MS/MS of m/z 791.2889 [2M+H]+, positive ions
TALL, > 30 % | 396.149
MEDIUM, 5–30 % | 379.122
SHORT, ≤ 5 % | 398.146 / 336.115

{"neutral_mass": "395.1416", "formula": "C20H21N5O2S", "rdbe": "13", "smiles": "CC(C)C(Sc1nnc(-c2ccccc2)n1-c1ccccc1)C(=O)NC(N)=O", "instrument": "Bruker timsTOF Pro 2", "collision_energy": "20 eV", "ccs": "273.9"}
